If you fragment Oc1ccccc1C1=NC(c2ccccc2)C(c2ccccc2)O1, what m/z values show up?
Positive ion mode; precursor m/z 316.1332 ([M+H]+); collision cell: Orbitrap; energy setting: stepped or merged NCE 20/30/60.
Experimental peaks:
intense:
121.028 [C7H5O2+] 196.112 [C14H14N+]
moderate:
91.054 [C7H7+] 118.065 [C8H8N+] 178.078 [C14H10+] 179.085 [C14H11+] 316.133 [C21H18NO2+]
faint:
65.038 [C5H5+]
